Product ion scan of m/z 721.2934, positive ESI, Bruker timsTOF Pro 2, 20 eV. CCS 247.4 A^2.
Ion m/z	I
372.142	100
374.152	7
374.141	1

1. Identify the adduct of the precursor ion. [2M+Na]+
2. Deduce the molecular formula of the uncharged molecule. C18H23NO6
